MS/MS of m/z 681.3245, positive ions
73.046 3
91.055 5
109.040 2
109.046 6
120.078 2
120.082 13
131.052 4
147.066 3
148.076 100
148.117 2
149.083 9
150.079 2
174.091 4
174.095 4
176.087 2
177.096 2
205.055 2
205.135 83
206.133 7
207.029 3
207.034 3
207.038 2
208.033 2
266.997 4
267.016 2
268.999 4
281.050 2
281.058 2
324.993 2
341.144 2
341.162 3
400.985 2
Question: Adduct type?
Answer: [2M+H]+
Question: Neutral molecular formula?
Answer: C20H21FN2O2
Question: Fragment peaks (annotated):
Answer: 174.091 C11H12NO+; 148.076 C9H10NO+; 91.055 C7H7+
Question: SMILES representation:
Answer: CNC(=O)c1ccc(CN(C(=O)Cc2ccccc2F)C2CC2)cc1
Question: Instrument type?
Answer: Bruker timsTOF Pro 2
Question: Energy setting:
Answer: 60 eV
Question: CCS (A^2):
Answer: 241.1
